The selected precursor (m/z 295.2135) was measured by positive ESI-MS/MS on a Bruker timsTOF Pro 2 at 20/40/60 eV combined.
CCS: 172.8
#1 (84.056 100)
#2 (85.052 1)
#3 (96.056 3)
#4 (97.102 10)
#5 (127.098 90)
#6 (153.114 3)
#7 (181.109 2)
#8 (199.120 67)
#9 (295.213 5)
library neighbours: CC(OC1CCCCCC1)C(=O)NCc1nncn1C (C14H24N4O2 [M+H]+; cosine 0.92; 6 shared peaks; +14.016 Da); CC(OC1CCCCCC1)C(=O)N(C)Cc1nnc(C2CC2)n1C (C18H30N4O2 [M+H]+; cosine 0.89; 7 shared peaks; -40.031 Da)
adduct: [M+H]+
formula: C15H26N4O2
smiles: O(C1CCCCCC1)C(C)C(=O)N(C)Cc1ncnn1C
